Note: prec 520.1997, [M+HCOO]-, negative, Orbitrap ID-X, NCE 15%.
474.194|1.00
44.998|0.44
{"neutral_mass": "475.2020", "formula": "C26H26FN5O3", "precursor_ion": "C27H27FN5O5-", "neutral_losses": "CH2O2 (formic acid from the adduct) to 474.194", "smiles": "COc1ccc2[nH]cc(CCNC(=O)c3cc4n(n3)CCCN(Cc3ccc(F)cc3)C4=O)c2c1"}
